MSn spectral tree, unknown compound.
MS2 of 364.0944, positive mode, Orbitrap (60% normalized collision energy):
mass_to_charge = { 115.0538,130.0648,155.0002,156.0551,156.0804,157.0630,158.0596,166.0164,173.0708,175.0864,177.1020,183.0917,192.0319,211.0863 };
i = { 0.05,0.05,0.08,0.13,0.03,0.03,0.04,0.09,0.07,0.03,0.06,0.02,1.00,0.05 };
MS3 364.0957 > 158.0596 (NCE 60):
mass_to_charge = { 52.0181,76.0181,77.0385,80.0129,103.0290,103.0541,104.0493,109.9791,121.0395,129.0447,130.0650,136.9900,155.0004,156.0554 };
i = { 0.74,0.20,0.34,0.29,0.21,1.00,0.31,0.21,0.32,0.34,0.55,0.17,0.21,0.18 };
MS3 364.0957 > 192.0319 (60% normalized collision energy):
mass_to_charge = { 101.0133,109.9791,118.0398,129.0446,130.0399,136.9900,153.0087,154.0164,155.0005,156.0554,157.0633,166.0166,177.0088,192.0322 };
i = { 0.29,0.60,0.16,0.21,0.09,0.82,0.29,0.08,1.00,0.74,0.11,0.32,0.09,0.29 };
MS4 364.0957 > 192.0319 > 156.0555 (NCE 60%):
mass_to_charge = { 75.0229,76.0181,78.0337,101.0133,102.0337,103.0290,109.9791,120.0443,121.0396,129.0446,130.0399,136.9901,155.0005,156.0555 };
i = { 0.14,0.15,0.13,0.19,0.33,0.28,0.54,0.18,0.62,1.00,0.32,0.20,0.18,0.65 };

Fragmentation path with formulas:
C19H15ClN5O+ -(C10H8N2O)-> C9H7ClN3+ -(ClH)-> C9H6N3+
Adduct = [M+H]+
Formula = C19H14ClN5O
Smiles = N#Cc1cnc(N2CC(n3nc(-c4ccccc4)ccc3=O)C2)c(Cl)c1
